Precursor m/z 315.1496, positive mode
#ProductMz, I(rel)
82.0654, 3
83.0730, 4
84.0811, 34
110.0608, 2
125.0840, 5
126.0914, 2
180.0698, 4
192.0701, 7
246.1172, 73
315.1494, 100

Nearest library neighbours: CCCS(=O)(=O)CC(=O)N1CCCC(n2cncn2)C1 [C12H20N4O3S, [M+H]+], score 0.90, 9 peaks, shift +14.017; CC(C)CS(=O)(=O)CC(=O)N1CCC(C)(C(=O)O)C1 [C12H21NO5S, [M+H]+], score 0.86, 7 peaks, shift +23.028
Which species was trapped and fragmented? [M+H]+
Calculate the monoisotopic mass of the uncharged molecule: 314.1413
Candidate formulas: C13H28ClO4P (+3.0 ppm), C13H22N4O3S (+3.4 ppm), C20H23ClO (-4.5 ppm), C12H24ClFN2O4 (+4.6 ppm), C13H25ClF2N2S (+9.0 ppm); 40 CHNOPSFCl formulas within 10 ppm
Formula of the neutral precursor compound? C13H22N4O3S
Major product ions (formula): 246.1172 C11H20NO3S+, 192.0701 C7H14NO3S+, 180.0698 C6H14NO3S+, 84.0811 C5H10N+, 83.0730 C5H9N+
Does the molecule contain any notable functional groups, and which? amide; sulfone; piperidine
Candidate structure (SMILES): CC(C)CS(=O)(=O)CC(=O)N1CCCC(n2cncn2)C1
Instrument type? Bruker timsTOF Pro 2
Energy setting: stepped 20/40/60 eV
Collision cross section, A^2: 168.2
